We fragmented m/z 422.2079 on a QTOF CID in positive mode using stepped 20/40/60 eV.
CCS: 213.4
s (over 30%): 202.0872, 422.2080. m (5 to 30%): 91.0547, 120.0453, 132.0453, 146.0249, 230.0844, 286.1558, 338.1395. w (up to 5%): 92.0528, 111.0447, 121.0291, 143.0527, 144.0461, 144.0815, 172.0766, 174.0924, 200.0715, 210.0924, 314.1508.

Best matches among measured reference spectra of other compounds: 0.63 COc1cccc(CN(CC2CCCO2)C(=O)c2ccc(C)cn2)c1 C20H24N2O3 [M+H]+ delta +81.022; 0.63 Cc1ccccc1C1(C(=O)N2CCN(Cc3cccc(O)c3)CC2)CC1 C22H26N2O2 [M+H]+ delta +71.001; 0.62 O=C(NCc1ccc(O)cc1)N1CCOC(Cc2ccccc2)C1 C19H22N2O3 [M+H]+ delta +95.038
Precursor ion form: [M+H]+
Which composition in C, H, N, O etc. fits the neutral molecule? C24H27N3O4
Fragment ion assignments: 286.1558 C16H20N3O2+, 230.0844 C13H12NO3+, 210.0924 C14H12NO+, 202.0872 C12H12NO2+, 172.0766 C11H10NO+, 132.0453 C8H6NO+, 120.0453 C7H6NO+, 91.0547 C7H7+
Substructures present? amide, benzene ring
Deduced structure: CC(C)c1noc(-c2ccc(NC(=O)C3(OCc4ccccc4)CCOCC3)cc2)n1
